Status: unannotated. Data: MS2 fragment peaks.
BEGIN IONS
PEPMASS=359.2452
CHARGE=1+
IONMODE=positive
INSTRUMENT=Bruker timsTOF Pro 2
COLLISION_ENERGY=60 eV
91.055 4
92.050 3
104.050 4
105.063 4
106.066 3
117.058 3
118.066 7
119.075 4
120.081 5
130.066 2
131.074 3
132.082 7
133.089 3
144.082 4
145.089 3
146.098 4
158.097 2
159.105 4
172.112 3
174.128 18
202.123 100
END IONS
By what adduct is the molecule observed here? [M+H]+
Neutral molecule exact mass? 358.2369
Give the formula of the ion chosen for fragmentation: C20H31N4O2+
Identify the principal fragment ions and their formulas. 202.123 C13H16NO+, 174.128 C12H16N+, 118.066 C8H8N+
Annotation, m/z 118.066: C8H8N+
Single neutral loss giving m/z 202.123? C7H15N3O
Suggest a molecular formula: C20H30N4O2
Double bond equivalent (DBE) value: 8
Can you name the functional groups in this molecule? amide, aniline nitrogen, urea, benzene ring, piperidine
Report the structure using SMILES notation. CNC(=O)NC1CCN(C(=O)c2ccc(N3CCCCCC3)cc2)CC1
